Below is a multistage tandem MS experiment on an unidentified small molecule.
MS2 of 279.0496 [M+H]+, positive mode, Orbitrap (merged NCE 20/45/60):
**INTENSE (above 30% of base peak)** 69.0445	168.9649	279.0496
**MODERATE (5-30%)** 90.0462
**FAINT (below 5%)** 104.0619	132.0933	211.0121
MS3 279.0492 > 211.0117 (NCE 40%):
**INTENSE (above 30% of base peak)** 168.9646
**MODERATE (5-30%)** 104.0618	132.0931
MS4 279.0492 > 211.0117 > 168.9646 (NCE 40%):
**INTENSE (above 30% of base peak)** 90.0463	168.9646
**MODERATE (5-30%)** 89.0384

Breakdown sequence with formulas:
C13H16BrN2+ -(C3H4N2)-> C10H12Br+ -(C3H6)-> C7H6Br+
Formula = C13H15BrN2
Smiles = Brc1ccc(CCCCn2ccnc2)cc1
Name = Heme Oxygenase-1-IN-1
